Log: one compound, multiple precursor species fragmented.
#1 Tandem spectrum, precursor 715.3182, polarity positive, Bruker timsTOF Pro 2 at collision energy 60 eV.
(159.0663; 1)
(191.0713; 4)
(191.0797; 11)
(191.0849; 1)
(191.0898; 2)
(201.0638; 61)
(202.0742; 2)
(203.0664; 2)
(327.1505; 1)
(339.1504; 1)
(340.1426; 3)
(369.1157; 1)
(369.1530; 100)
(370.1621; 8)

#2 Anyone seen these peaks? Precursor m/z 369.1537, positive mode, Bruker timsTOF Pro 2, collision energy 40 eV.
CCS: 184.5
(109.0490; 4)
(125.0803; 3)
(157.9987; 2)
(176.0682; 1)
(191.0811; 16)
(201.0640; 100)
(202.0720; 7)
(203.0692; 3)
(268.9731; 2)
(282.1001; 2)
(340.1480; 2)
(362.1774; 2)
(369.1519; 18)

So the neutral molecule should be 346.1645 from 715.3182 as [2M+Na]+; 346.1645 from 369.1537 as [M+Na]+.
{"formula": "C17H22N4O4", "fragments": "from the [M+Na]+ precursor, 202.0720 C9H11N2NaO2+, 201.0640 C9H10N2NaO2+, 191.0811 C10H11N2O2+", "name": "1-[1-(2-cyclopropyl-5-methyl-1,3-oxazole-4-carbonyl)azetidin-3-yl]-N-methyl-5-oxopyrrolidine-3-carboxamide", "smiles": "CNC(=O)C1CC(=O)N(C2CN(C(=O)c3nc(C4CC4)oc3C)C2)C1"}
